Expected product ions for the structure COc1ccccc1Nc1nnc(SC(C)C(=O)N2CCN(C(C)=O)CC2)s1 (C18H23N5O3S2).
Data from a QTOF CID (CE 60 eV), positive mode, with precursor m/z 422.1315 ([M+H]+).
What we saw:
**tall** 87.0920 [C4H11N2+]; 92.0497 [C6H6N+]; 120.0448 [C7H6NO+]; 122.0606 [C7H8NO+]; 147.0560 [C8H7N2O+]; 148.0636; 151.0094; 166.0329
Collision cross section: 193.4
